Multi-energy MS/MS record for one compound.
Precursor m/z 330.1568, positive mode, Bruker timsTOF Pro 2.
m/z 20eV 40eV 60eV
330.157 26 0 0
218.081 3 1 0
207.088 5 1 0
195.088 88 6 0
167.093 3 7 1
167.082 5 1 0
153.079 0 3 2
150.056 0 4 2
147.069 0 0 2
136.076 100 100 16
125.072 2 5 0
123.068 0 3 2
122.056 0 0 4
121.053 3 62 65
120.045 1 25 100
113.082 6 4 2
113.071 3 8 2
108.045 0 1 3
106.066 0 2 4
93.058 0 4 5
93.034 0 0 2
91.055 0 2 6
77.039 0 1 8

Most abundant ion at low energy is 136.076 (C8H10NO+); at high energy it is 120.045 (C7H6NO+).
ADDUCT	[M+H]+
FRAGMENTS	195.088 C8H11N4O2+; 136.076 C8H10NO+; 121.053 C5H5N4+; 120.045 C7H6NO+
FORMULA	C16H19N5O3
SMILES	COc1ccccc1N1CC(C(=O)Nc2nnn(C)c2C)CC1=O
NAME	N-(1,5-dimethyl-1H-1,2,3-triazol-4-yl)-1-(2-methoxyphenyl)-5-oxopyrrolidine-3-carboxamide
